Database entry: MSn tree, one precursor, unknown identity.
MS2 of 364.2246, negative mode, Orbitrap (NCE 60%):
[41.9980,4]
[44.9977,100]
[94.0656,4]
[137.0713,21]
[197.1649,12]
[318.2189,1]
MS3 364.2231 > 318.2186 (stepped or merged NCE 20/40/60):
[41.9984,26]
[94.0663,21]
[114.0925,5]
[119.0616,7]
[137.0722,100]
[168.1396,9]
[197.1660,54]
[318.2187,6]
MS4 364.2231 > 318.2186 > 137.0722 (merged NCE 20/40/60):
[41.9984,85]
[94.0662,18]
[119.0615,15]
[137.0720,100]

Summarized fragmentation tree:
C19H30N3O4- -(CH2O2)-> C18H28N3O2- -(C11H19NO)-> C7H9N2O-
Q: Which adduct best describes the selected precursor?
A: [M+HCOO]-
Q: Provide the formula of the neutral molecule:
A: C18H29N3O2
Q: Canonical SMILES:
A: CCCCNC(=O)CC1CCN(C(=O)c2[nH]c(C)cc2C)CC1
